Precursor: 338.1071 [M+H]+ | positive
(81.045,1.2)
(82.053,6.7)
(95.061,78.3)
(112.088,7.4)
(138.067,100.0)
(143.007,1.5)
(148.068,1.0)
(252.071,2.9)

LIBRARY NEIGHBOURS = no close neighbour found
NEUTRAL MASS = 337.0993
CANDIDATE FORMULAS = C16H17ClFN3O2 (+1.5 ppm), C9H19F3N3O5P (-4.8 ppm), C9H19F4N5S2 (-5.9 ppm), C9H20FNO11 (-6.6 ppm), C12H13ClFN9 (+9.4 ppm); 72 CHNOPSFCl formulas within 10 ppm
FORMULA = C16H17ClFN3O2
FRAGMENTS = 112.088 C5H10N3+, 95.061 C5H7N2+, 82.053 C4H6N2+
SMILES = C(CNC(=O)C1CCOC1c1ccc(Cl)c(F)c1)c1ncc[nH]1
INSTRUMENT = Bruker timsTOF Pro 2
COLLISION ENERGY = 40 eV
CCS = 176.0
